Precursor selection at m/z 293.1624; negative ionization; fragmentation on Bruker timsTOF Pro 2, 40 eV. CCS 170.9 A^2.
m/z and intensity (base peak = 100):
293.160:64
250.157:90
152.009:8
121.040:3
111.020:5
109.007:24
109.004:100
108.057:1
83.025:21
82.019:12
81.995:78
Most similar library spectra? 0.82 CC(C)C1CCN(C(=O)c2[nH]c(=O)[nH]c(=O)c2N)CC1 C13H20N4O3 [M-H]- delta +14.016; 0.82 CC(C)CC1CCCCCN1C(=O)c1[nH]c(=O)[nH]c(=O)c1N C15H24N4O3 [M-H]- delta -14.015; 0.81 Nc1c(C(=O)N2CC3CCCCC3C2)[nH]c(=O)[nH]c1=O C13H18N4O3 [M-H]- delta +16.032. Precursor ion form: [M-H]-. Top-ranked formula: C14H22N4O3. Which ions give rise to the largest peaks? 250.157 C13H20N3O2-, 152.009 C5H2N3O3-, 109.004 C4HN2O2-, 83.025 C3H3N2O-, 82.019 C3H2N2O-. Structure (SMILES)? CC(C)CC1CCCCN1C(=O)c1[nH]c(=O)[nH]c(=O)c1N.
